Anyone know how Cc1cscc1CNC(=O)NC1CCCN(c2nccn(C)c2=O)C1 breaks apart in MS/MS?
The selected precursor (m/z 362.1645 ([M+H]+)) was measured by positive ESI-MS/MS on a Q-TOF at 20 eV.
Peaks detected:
{235.120, 100}, {362.166, 14}, {209.140, 11}, {192.114, 10}, {111.027, 3}
Collision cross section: 182.5
